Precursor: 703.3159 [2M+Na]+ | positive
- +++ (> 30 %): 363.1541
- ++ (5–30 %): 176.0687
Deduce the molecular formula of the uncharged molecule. C17H20N6O2. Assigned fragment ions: 363.1541 C17H20N6NaO2+. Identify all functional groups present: lactam; pyrazole; pyrimidine. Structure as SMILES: Cc1cc(C)n2ncc(-c3noc(CN4CCCCCC4=O)n3)c2n1. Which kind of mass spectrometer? Bruker timsTOF Pro 2. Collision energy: 40 eV. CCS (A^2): 247.2.
